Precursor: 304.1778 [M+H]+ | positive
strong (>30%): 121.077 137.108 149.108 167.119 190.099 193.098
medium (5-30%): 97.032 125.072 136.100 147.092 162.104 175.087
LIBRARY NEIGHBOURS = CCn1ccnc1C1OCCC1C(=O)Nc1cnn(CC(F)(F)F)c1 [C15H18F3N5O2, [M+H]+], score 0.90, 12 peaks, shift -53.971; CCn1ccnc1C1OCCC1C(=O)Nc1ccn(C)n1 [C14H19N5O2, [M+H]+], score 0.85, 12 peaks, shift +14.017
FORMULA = C15H21N5O2
SMILES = CCn1cc(NC(=O)C2CCOC2c2nccn2CC)cn1
INSTRUMENT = Bruker timsTOF Pro 2
COLLISION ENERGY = 40 eV
CCS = 176.5
